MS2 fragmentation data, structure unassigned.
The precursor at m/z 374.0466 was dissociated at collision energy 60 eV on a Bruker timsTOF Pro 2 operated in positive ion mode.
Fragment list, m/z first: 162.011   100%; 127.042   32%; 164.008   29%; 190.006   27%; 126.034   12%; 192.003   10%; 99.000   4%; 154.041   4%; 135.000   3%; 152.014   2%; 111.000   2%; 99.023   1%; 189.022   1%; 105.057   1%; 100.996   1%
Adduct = [M+H]+
Fragments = 190.006 C10H5ClNO+; 162.011 C9H5ClN+; 127.042 C9H5N+; 126.034 C9H4N+
Formula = C18H13Cl2N3O2
Rdbe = 13
Smiles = CNC(=O)c1cc(NC(=O)c2cc(Cl)cc3cccnc23)ccc1Cl
